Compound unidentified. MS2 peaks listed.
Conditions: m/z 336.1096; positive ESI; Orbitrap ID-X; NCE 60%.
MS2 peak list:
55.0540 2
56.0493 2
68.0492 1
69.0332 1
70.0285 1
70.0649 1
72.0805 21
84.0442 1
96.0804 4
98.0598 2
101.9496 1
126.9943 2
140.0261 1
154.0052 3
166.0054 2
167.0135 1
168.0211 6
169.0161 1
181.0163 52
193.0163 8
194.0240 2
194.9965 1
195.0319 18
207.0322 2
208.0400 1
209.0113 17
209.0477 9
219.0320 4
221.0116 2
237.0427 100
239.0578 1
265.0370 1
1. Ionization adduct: [M+H]+
2. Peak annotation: 237.0427 C11H10ClN2O2+; 219.0320 C11H8ClN2O+; 209.0477 C10H10ClN2O+; 209.0113 C9H6ClN2O2+; 195.0319 C9H8ClN2O+; 193.0163 C9H6ClN2O+; 181.0163 C8H6ClN2O+; 72.0805 C4H10N+
3. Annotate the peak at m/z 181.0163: C8H6ClN2O+
4. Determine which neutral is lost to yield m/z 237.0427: C5H9NO
5. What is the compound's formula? C16H18ClN3O3
6. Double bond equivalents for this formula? 9
7. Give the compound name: 5-chloro-2-[2-(pyrrolidine-1-carbonyl)morpholin-4-yl]-1,3-benzoxazole
8. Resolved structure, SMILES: O=C(C1CN(c2nc3cc(Cl)ccc3o2)CCO1)N1CCCC1
